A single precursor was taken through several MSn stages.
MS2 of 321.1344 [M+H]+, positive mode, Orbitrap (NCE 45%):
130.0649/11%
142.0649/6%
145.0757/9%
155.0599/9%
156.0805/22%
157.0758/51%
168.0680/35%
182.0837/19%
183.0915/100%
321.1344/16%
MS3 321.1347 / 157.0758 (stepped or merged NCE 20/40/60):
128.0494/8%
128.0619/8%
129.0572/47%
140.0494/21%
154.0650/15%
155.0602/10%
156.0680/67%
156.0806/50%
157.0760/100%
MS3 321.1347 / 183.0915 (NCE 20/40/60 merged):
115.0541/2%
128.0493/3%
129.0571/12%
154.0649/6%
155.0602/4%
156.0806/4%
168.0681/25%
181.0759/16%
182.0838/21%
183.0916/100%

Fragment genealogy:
C18H17N4O2+, minus C8H8N2O2 gives C10H9N2+
C18H17N4O2+, minus C6H6N2O2 gives C12H11N2+
Composition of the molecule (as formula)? C18H16N4O2
Give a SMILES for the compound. c12ccccc1c(N1CC(Oc3ccnc(C(N)=O)c3)C1)ccn2
